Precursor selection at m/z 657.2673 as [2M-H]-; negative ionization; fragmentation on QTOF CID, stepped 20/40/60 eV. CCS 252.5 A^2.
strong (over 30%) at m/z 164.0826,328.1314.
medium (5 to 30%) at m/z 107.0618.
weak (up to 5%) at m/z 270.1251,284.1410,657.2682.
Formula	C17H19N3O4
Smiles	Cc1ncc(C(=O)N(C)Cc2ccc(OCC(=O)O)cc2)c(C)n1
